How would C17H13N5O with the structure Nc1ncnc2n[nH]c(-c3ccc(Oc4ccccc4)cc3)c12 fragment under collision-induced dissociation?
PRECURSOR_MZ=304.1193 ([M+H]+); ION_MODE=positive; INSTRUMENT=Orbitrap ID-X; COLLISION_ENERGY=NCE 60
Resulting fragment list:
peak_list <- data.frame(productMz = c(58.0650, 65.0384, 91.0541, 95.0490, 111.0440, 141.0700, 166.0528, 181.0511, 183.0795, 184.0747, 194.0592, 209.0463, 210.0780, 211.0860, 235.0872, 260.0825, 277.1092, 304.1204),
  int = c(12, 100, 32, 25, 37, 26, 16, 91, 19, 73, 16, 37, 93, 30, 44, 14, 12, 23),
  assignment = c(NA, "C5H5+", NA, "C6H7O+", NA, "C11H9+", NA, "C10H5N4+", NA, NA, NA, "C11H5N4O+", "C11H8N5+", NA, NA, NA, NA, "C17H14N5O+"))
